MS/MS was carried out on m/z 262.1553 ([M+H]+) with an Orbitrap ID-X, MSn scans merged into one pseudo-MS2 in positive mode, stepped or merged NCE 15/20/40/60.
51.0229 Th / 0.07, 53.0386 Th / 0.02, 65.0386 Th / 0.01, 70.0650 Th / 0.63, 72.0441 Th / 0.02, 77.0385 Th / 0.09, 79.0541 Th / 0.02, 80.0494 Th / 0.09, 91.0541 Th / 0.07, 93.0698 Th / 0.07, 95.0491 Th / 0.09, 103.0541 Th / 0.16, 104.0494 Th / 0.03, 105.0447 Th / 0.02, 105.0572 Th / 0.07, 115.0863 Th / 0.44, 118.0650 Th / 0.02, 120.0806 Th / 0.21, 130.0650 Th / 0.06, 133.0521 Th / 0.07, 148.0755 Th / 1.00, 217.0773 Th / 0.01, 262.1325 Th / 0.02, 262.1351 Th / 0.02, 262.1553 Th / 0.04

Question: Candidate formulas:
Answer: C14H19N3O2 (+1.1 ppm), C7H19N9S (-1.5 ppm), C11H20FN3O3 (-3.2 ppm); 4 CHNOPSFCl formulas within 5 ppm
Question: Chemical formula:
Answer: C14H19N3O2
Question: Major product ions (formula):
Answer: 148.0755 C9H10NO+; 133.0521 C8H7NO+; 120.0806 C8H10N+; 115.0863 C5H11N2O+; 105.0572 C7H7N+; 95.0491 C6H7O+; 80.0494 C5H6N+; 70.0650 C4H8N+
Question: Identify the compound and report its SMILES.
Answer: O=C(NC1CCCc2[nH]c(=O)ccc21)C1CCCN1
